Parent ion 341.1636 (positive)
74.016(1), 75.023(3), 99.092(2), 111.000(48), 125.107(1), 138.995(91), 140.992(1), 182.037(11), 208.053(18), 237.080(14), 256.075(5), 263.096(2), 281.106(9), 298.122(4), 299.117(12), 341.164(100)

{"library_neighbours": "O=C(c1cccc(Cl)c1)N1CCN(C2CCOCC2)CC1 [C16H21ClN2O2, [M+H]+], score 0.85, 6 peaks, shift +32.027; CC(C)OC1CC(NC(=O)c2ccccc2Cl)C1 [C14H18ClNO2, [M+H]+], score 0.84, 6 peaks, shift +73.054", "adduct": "[M+H]+", "formula": "C17H25ClN2O3", "fragments": "299.117 C14H20ClN2O3+; 298.122 C15H21ClNO3+; 281.106 C14H18ClN2O2+; 237.080 C12H14ClN2O+; 208.053 C11H11ClNO+; 182.037 C9H9ClNO+; 138.995 C7H4ClO+; 111.000 C6H4Cl+", "smiles": "CC(C)OCC(O)CN1CCN(C(=O)c2cccc(Cl)c2)CC1", "instrument": "Bruker timsTOF Pro 2", "collision_energy": "stepped 20/40/60 eV", "ccs": "186.6"}
